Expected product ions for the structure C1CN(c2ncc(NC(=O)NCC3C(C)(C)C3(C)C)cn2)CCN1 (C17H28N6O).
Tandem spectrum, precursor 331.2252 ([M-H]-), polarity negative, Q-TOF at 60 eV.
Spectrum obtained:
(134.060 100) C8H8NO-
(178.110 60) C8H12N5-
(108.044 46) C6H6NO-
(121.052 26) C5H5N4-
(133.052 12) C6H5N4-
(107.049 8)
